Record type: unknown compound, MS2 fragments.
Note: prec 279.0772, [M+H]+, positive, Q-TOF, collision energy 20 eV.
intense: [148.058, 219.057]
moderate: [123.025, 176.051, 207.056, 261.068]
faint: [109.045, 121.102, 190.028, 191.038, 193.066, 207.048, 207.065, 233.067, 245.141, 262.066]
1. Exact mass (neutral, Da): 278.0703
2. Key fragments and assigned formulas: 261.068 C13H10FN2O3+, 219.057 C11H8FN2O2+, 148.058 C9H7FN+, 109.045 C7H6F+
3. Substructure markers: 109.045 = fluorobenzyl
4. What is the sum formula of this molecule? C13H11FN2O4
5. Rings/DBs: 9
6. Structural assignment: O=C(O)CCNC(=O)c1cc(-c2ccc(F)cc2)on1
